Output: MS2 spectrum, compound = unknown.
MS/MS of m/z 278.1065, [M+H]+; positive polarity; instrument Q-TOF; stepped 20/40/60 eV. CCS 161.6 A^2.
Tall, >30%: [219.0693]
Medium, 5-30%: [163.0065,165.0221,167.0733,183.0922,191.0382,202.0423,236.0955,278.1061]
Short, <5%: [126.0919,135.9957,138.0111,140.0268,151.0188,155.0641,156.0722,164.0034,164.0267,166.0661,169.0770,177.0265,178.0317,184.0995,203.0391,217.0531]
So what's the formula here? C14H16ClN3O. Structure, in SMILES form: CC(=O)NC1CCN(c2ccc(Cl)cc2C#N)CC1. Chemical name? N-[1-(4-chloro-2-cyanophenyl)piperidin-4-yl]acetamide.
